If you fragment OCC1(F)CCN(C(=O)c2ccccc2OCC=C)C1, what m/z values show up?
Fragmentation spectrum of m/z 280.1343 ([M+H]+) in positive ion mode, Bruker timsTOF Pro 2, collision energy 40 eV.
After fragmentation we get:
+++ [>30%]: [105.0704, 121.0287, 133.0288, 161.0601]
++ [5-30%]: [77.0391, 79.0549, 91.0547, 115.0546]
CCS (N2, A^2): 162.6
